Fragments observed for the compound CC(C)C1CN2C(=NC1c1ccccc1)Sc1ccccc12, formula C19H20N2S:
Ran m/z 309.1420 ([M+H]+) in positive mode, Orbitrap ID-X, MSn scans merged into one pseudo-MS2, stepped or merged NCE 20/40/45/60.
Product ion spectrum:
dominant, over 30%: m/z 163.0326 [C8H7N2S+], 309.1420 [C19H21N2S+]
intermediate, 5 to 30%: m/z 65.0385 [C5H5+], 91.0542 [C7H7+], 109.0106 [C6H5S+], 115.0542 [C9H7+], 117.0699 [C9H9+], 136.0216 [C7H6NS+], 212.0530 [C13H10NS+], 239.0638 [C14H11N2S+]
